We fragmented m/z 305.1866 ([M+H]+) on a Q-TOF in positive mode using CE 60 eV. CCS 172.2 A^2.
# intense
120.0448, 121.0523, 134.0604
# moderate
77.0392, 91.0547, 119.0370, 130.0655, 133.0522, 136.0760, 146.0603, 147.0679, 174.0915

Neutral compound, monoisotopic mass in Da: 304.1787. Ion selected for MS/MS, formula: C17H25N2O3+. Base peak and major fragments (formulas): 174.0915 C11H12NO+, 136.0760 C8H10NO+, 134.0604 C8H8NO+, 121.0523 C7H7NO+, 120.0448 C7H6NO+. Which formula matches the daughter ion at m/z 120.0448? C7H6NO+. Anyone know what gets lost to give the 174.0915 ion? C6H13NO2. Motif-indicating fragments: 77.0392 = phenyl. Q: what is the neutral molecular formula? C17H24N2O3. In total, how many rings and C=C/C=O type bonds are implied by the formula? 7. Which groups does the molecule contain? amide, methoxy, aniline nitrogen, benzene ring, piperidine. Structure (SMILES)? COc1ccccc1N1CCC(NC(=O)C2CCCO2)CC1.
